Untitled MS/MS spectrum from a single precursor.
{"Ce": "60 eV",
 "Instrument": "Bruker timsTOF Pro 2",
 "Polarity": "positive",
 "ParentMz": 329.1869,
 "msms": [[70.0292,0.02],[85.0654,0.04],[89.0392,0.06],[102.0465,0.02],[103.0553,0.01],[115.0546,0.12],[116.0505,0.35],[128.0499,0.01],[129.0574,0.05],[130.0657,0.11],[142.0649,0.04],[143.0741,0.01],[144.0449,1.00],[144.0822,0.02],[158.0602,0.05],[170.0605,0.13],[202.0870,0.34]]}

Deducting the [M+H]+ adduct from the precursor gives 329.1869 - 1.0073 = 328.1796 Da.
Neutral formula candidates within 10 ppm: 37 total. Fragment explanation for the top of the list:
C10H26FN6O3P +2.5 ppm, 46%
C19H24N2O3 +2.8 ppm, 82%
C9H22F2N8O3 +4.1 ppm, 28%
C10H29N6O2PS -4.3 ppm, 36%
C13H25N6O2P +6.0 ppm, 33%
Formula C19H24N2O3 matches the most product ion signal (+2.8 ppm, 9 rings plus double bonds).
Explained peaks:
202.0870 C12H12NO2+, loss of C7H13NO
170.0605 C11H8NO+, loss of C8H17NO2
158.0602 C10H8NO+, loss of C9H17NO2
144.0449 C9H6NO+, loss of C10H19NO2
142.0649 C10H8N+, loss of C9H17NO3
130.0657 C9H8N+, loss of C10H17NO3; indolylmethyl (quinolinium)
129.0574 C9H7N+, loss of C10H18NO3
116.0505 C8H6N+, loss of C11H19NO3
115.0546 C9H7+, loss of C10H18N2O3
Fragment-to-structure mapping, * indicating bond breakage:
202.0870 *C(=O)c1cn(CCOC)c2ccccc12
170.0605 *CCn1cc(C(*)=O)c2ccccc21
144.0449 *C(=O)c1cn(*)c2ccccc12
142.0649 *CCn1cc(*)c2ccccc21
The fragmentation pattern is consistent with COCCn1cc(C(=O)N2CCOC3CCCC32)c2ccccc21, formula C19H24N2O3.
